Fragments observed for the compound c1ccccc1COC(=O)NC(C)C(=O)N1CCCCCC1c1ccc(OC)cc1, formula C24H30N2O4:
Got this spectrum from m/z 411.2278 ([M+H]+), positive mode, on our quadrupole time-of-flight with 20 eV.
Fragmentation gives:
91.055:31[C7H7+] 121.066:26[C8H9O+] 134.098:7[C9H12N+] 171.117:3[C13H15+] 188.144:7[C13H18N+] 206.155:17[C13H20NO+] 211.112:3[C15H15O+] 259.181:10[C16H23N2O+] 279.173:3 296.201:100 367.239:60[C23H31N2O2+]
CCS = 200.7
